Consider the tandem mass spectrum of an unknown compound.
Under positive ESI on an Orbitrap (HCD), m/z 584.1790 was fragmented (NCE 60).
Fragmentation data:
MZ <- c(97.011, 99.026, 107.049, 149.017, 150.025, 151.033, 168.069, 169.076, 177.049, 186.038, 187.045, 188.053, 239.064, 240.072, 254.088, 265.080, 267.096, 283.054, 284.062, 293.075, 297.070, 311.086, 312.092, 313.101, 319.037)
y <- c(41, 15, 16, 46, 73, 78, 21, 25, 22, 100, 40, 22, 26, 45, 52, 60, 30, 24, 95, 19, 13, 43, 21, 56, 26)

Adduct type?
[M+H]+
What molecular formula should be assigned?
C31H29N5O3S2
Propose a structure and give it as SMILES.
NCc1ccc(OCCCc2sc(-c3ccc4c(c3)C(=NNc3nc5ccccc5s3)CCC4)nc2C(=O)O)cc1
